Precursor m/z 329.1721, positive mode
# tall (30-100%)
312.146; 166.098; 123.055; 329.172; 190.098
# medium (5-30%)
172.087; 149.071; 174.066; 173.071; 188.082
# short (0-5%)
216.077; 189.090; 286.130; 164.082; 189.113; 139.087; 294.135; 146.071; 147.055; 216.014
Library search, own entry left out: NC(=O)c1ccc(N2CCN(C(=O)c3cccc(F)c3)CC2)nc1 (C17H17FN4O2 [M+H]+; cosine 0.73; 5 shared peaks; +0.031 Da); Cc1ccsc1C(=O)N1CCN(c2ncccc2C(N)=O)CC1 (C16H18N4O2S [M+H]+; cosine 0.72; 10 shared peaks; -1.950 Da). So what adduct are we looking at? [M+H]+. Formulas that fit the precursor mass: C16H20N6O2 (+0.2 ppm), C13H24ClF3N4 (+2.0 ppm), C15H30ClFO2S (+2.8 ppm); 22 CHNOPSFCl formulas within 5 ppm. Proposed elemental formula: C16H20N6O2. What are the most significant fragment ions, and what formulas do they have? 312.146 C16H18N5O2+, 190.098 C10H12N3O+, 172.087 C10H10N3+, 166.098 C8H12N3O+, 123.055 C6H7N2O+. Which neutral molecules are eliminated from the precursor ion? H3N (ammonia) to 312.146. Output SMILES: Cc1cc(C(=O)N2CCN(c3ncccc3C(N)=O)CC2)n(C)n1. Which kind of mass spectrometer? Orbitrap ID-X. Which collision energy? 20% (normalized).
